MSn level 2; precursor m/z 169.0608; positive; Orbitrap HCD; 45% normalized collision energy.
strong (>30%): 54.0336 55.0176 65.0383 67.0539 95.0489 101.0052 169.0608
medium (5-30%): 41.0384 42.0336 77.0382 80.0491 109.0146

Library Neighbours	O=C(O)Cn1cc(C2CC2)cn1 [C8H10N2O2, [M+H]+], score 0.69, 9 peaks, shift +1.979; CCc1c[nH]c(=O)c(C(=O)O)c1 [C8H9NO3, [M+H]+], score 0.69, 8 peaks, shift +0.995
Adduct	[M+H]+
Candidate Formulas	C7H8N2O3 (+0.2 ppm), C5H10F2N2S (+1.5 ppm)
Formula	C7H8N2O3
Groups	carboxylic acid
Smiles	Cc1n[nH]c(=O)c(C(=O)O)c1C
Name	5,6-dimethyl-3-oxo-2,3-dihydropyridazine-4-carboxylic acid
